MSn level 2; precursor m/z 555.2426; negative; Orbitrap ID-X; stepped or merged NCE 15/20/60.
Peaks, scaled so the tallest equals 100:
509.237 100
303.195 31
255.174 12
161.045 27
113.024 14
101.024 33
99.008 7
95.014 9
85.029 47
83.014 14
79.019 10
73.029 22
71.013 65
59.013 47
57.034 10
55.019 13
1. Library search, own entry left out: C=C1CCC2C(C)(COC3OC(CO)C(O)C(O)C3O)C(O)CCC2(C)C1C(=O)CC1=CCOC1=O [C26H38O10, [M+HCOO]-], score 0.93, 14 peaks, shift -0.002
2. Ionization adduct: [M+HCOO]-
3. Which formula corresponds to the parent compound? C26H38O10
4. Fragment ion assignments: 509.237 C26H37O10-, 303.195 C19H27O3-, 161.045 C6H9O5-, 101.024 C4H5O3-, 85.029 C4H5O2-, 73.029 C3H5O2-, 71.013 C3H3O2-, 59.013 C2H3O2-
